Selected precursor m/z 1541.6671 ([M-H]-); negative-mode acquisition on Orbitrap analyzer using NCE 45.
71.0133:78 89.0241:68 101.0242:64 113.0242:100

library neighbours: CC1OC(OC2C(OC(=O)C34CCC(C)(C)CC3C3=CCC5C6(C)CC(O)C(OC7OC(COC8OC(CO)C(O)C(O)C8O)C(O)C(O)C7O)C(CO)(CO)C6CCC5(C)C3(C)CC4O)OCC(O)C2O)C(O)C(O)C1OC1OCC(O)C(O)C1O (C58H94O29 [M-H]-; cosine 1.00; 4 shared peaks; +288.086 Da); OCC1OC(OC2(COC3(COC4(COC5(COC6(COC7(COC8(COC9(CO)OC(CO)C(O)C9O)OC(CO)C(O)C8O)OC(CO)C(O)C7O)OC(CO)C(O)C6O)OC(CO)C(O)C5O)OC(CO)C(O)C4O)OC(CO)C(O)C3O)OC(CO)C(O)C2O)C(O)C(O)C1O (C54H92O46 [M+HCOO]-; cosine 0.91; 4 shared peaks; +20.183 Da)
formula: C70H110O37
fragments: 113.0242 C5H5O3-, 89.0241 C3H5O3-, 71.0133 C3H3O2-
rdbe: 16
smiles: CC1OC(OC2C(C)OC(OC(=O)C34CCC(C)(C)CC3C3=CCC5C6(C)CCC(OC7OC(C(=O)O)C(O)C(OC8OCC(O)C(O)C8O)C7OC7OC(CO)C(O)C(O)C7O)C(C)(C=O)C6CCC5(C)C3(C)CC4O)C(OC3OC(CO)C(O)C(O)C3O)C2O)C(O)C(O)C1OC1OCC(O)C(O)C1O
